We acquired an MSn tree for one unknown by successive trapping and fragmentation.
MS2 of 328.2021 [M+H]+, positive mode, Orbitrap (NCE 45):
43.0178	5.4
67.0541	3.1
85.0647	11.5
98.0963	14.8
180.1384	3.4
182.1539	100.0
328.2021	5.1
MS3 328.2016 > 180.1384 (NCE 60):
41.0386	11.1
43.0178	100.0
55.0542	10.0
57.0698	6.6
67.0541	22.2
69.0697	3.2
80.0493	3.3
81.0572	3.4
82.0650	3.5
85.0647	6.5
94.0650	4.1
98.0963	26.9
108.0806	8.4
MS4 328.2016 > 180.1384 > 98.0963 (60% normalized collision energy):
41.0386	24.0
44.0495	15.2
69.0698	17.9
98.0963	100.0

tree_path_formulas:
C19H26N3O2+ -(C8H8N2O)-> C11H18NO+ -(C5H6O)-> C6H12N+
Question: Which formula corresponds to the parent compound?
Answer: C19H25N3O2
Question: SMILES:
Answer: O=c1c2ccccc2ncn1CC1CCN(CC2CCCO2)CC1
